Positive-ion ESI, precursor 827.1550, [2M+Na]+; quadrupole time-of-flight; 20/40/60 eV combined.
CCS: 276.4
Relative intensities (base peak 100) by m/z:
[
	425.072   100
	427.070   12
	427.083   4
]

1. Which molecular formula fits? C17H18Cl2F2N4O
2. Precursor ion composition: C34H36Cl4F4N8NaO2+
